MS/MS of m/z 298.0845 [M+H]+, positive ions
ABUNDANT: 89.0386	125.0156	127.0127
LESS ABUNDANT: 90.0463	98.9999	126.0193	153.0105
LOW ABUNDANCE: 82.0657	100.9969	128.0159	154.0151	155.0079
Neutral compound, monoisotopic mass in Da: 297.0768. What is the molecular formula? C14H16ClNO4. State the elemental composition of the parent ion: C14H17ClNO4+. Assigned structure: Cc1cc(C(=O)NC2(C(=O)O)CCOCC2)ccc1Cl. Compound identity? 4-(4-chloro-3-methylbenzamido)oxane-4-carboxylic acid. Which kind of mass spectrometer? Bruker timsTOF Pro 2. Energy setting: 60 eV. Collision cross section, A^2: 165.7.
